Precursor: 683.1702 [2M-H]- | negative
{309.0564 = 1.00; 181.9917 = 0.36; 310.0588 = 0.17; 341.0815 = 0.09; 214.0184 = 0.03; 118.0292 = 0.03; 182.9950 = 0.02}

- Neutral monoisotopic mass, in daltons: 342.0886
- Which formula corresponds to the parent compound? C14H18N2O6S
- What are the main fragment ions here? 341.0815 C14H17N2O6S-, 181.9917 C7H4NO3S-
- Please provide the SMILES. COC(=O)Nc1ccc(S(=O)(=O)N2CCCCC2C(=O)O)cc1
- MS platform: Bruker timsTOF Pro 2
- Collision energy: 20/40/60 eV combined
- Collision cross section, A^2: 235.8
